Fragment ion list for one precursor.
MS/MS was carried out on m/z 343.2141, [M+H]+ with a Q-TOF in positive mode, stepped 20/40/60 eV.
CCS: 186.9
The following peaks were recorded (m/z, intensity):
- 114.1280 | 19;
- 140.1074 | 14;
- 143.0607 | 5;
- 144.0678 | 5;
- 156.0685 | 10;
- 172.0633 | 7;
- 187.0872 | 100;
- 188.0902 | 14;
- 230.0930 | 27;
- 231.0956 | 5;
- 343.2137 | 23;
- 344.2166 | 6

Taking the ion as [M+H]+, the neutral mass is 343.2141 - 1.0073 = 342.2068 Da.
31 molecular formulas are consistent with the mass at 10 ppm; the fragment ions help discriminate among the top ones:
C11H28ClFN8O +2.8 ppm, 69%
C10H28FN8O2P +3.3 ppm, 76%
C19H26N4O2 +3.6 ppm, 86%
C9H24F2N10O2 +4.8 ppm, 76%
C14H27ClN8 +6.1 ppm, 56%
Top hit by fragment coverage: C19H26N4O2 [+3.6 ppm, RDBE 9]
The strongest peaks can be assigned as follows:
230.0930 C12H12N3O2+, loss of C7H15N
187.0872 C11H11N2O+, loss of C8H16N2O
172.0633 C10H8N2O+, loss of C9H19N2O
156.0685 C10H8N2+, loss of C9H19N2O2
144.0678 C9H8N2+, loss of C10H19N2O2
143.0607 C9H7N2+, loss of C10H20N2O2
140.1074 C8H14NO+, loss of C11H13N3O
114.1280 C7H16N+, loss of C12H11N3O2
Substructure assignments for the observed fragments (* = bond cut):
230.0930 *C(=O)NCc1ccn(-c2ccc(OC)cc2)n1
187.0872 *Cc1ccn(-c2ccc(OC)cc2)n1
172.0633 *c1ccn(-c2ccc(OC)cc2)n1
156.0685 *Cc1ccn(-c2ccc(*)cc2)n1
Spectrum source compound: COc1ccc(-n2ccc(CNC(=O)N3CCCCCCC3)n2)cc1, C19H26N4O2.
